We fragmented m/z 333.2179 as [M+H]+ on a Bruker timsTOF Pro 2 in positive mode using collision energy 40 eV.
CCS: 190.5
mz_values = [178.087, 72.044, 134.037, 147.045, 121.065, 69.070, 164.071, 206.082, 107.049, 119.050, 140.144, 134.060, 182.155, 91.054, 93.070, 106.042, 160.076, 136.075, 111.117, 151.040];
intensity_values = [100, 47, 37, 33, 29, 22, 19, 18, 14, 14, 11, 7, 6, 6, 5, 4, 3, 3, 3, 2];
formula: C19H28N2O3
smiles: CN(C(=O)COc1ccc(CC(N)=O)cc1)C1CCCCCCC1
